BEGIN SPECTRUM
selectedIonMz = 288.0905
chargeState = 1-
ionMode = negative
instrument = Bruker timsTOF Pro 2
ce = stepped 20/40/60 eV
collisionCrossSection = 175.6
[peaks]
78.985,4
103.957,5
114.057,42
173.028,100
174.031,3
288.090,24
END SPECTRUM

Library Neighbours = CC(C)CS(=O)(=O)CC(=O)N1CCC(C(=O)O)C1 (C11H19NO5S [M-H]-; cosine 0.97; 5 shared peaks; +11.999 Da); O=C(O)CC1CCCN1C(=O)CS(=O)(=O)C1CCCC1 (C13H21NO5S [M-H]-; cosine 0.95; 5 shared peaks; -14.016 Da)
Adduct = [M-H]-
Formula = C12H19NO5S
Rdbe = 4
Smiles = O=C(O)C1CCN(C(=O)CS(=O)(=O)C2CCCC2)C1
